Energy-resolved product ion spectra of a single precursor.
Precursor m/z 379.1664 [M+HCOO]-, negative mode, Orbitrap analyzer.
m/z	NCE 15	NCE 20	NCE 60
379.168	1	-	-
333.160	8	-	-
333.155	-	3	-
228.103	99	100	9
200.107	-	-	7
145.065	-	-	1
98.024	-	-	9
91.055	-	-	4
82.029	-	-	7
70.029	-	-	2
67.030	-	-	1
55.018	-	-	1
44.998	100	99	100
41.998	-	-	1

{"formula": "C21H22N2O2", "smiles": "C1C(C(=O)NCC2CC2c2ccccc2)CC(=O)N1c1ccccc1"}
